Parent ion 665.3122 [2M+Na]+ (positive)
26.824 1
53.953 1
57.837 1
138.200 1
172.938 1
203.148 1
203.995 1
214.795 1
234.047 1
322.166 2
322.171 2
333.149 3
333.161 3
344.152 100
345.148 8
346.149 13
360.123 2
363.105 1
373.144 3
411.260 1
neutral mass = 321.1623
formula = C15H23N5OS
precursor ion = C30H46N10NaO2S2+
smiles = CCc1cc(CNC(=O)NCc2csc(C(C)(C)C)n2)[nH]n1
name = 1-[(2-tert-butyl-1,3-thiazol-4-yl)methyl]-3-[(3-ethyl-1H-pyrazol-5-yl)methyl]urea
instrument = Bruker timsTOF Pro 2
collision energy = 20 eV
ccs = 293.4
